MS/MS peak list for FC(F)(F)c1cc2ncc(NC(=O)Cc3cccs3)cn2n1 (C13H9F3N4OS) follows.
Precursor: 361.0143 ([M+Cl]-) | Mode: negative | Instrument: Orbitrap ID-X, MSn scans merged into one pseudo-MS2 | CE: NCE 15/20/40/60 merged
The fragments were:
41.9981 | 6 CNO-; 97.0112 | 3 C5H5S-; 122.9904 | 6 C6H3OS-; 132.0435 | 7 C6H4N4-; 159.0303 | 31 C7H3N4O-; 201.0383 | 24; 227.0174 | 12; 228.0252 | 2; 282.0302 | 4; 325.0358 | 100 C13H8F3N4OS-
